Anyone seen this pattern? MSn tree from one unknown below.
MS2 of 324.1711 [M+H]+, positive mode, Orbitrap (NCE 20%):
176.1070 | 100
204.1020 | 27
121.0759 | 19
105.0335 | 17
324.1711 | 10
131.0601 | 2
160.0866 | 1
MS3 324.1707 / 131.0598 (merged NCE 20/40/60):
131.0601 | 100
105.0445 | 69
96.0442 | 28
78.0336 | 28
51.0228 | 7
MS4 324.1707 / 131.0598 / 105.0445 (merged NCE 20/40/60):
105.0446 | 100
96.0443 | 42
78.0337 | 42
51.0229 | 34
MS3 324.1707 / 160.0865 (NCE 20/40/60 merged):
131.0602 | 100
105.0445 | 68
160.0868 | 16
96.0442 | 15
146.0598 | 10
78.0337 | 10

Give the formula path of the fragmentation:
C19H22N3O2+, minus C11H15NO2 gives C8H7N2+, minus C2H2 gives C6H5N2+
C19H22N3O2+, minus C10H12O2 gives C9H10N3+
{"formula": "C19H21N3O2", "smiles": "c1ccc(C=NNC(=O)C(NC(=O)c2ccccc2)C(C)C)cc1"}
